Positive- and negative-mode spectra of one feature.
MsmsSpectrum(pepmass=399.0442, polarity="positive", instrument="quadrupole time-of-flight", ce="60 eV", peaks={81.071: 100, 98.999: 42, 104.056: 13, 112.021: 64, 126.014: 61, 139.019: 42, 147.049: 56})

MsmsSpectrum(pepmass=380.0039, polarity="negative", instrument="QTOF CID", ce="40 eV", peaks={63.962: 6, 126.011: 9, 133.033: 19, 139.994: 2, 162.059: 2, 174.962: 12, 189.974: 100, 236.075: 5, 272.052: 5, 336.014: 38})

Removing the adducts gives 381.0104 from 399.0442 as [M+NH4]+, 381.0112 from 380.0039 as [M-H]-.
1. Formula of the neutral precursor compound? C13H16ClNO6S2
2. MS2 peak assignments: from the [M-H]- precursor, 336.014 C12H15ClNO4S2-; 189.974 C6H5ClNO2S-; 174.962 C6H4ClO2S-; 133.033 C5H9O2S-; 63.962 O2S-
3. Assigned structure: O=C(O)c1ccc(S(=O)(=O)NCC2CCCS(=O)(=O)C2)c(Cl)c1
